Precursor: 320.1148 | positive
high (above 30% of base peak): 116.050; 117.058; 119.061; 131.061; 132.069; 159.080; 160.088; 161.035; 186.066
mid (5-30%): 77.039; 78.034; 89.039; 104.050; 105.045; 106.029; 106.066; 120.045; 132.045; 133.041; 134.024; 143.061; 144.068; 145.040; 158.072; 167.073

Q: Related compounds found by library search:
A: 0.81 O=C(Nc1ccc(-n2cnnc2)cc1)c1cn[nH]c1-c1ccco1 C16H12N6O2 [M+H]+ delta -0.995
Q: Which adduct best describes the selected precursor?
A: [M+H]+
Q: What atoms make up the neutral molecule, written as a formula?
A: C17H13N5O2
Q: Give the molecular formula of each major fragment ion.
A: 186.066 C10H8N3O+; 161.035 C8H5N2O2+; 160.088 C9H10N3+; 145.040 C8H5N2O+; 119.061 C7H7N2+
Q: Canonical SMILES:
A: O=C(Nc1ccc(-n2ccnc2)cc1)c1cn[nH]c1-c1ccco1
Q: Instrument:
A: Bruker timsTOF Pro 2
Q: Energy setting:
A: 60 eV
Q: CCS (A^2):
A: 183.4
